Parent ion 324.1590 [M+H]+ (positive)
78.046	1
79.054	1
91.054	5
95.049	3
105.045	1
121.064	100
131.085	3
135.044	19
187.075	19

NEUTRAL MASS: 323.1521
FORMULA: C20H21NO3
FRAGMENTS: 187.075 C12H11O2+, 135.044 C8H7O2+, 131.085 C10H11+, 121.064 C8H9O+, 91.054 C7H7+
DIAGNOSTIC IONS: 121.064 = methoxybenzyl; 91.054 = benzyl/tropylium
GROUPS: amide; methoxy; benzene ring; furan
SMILES: COc1ccc(CNC(=O)c2oc3c(C)c(C)ccc3c2C)cc1
INSTRUMENT: Orbitrap ID-X
COLLISION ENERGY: 60% (normalized)
